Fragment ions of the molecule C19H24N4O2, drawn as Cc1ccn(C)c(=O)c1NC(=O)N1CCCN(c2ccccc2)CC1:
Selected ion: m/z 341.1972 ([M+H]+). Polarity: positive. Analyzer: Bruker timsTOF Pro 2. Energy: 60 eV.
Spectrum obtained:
strong (>30%): 109.0764 [C6H9N2+] 137.0712 [C7H9N2O+] 165.0661 [C8H9N2O2+]
medium (5-30%): 80.0501 [C5H6N+] 81.0577 [C5H7N+] 82.0657 [C5H8N+] 92.0518 [C6H6N+] 106.0657 [C7H8N+] 110.0605 [C6H8NO+] 118.0658 [C8H8N+] 120.0811 [C8H10N+] 134.0969 [C9H12N+] 175.0871 [C10H11N2O+]
weak (<5%): 91.0549 [C7H7+] 132.0814 [C9H10N+] 149.1081 [C9H13N2+]
Collision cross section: 176.6
